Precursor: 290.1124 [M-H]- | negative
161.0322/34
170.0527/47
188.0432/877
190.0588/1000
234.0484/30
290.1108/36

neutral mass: 291.1195
formula: C12H16F3N3O2
precursor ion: C12H15F3N3O2-
neutral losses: C5H8O2 (a Boc group, as isobutene + CO2) to 190.0588
smiles: CC(C)(C)OC(=O)N1CCc2c(C(F)(F)F)n[nH]c2C1
instrument: Orbitrap ID-X
collision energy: 45% (normalized)
